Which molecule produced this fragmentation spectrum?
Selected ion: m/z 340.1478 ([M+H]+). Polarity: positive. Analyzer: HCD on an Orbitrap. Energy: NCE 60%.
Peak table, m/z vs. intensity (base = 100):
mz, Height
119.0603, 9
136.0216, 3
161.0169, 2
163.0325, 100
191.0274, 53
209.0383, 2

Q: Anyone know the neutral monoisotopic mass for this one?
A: 339.1405
Q: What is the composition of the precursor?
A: C19H22N3OS+
Q: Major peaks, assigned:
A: 191.0274 C9H7N2OS+; 163.0325 C8H7N2S+
Q: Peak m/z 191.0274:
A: C9H7N2OS+
Q: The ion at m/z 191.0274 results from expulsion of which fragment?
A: C10H15N
Q: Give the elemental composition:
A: C19H21N3OS
Q: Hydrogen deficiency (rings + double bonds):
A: 11
Q: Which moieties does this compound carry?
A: amide; benzene ring; pyridine; thiophene
Q: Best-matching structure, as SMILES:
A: Cc1ccc2c(N)c(C(=O)Nc3ccc(C(C)(C)C)cc3)sc2n1
